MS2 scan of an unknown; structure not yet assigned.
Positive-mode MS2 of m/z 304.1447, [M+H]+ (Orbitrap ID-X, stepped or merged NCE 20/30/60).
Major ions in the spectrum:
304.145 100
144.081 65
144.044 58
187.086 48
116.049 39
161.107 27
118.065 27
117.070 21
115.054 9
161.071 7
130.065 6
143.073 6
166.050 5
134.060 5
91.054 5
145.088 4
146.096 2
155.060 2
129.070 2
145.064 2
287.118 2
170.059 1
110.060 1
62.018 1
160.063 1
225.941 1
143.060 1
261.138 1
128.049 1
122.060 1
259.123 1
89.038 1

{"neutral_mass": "303.1372", "formula": "C19H17N3O", "rdbe": "13", "smiles": "O=C(NN=C1CCCc2ccccc21)c1c[nH]c2ccccc12"}
